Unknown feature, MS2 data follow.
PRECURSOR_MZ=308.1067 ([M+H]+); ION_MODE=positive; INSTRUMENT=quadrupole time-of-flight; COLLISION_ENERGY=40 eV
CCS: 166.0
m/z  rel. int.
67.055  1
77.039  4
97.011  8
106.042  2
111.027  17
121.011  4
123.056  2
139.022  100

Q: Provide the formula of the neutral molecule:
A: C14H17N3O3S
Q: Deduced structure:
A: C1(NC(=O)c2sccc2CC)(c2ncon2)CCOCC1
Q: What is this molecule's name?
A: 3-ethyl-N-[4-(1,2,4-oxadiazol-3-yl)oxan-4-yl]thiophene-2-carboxamide
